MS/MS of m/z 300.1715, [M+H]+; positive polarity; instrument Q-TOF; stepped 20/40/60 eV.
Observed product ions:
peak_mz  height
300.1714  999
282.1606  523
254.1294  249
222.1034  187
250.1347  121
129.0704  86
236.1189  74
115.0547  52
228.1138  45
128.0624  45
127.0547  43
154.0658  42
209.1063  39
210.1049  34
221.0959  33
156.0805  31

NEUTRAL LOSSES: H2O (water) to 282.1606
FORMULA: C17H21N3O2
SMILES: OCCc1ccccc1-c1cnc(N2CCCC(O)C2)nc1
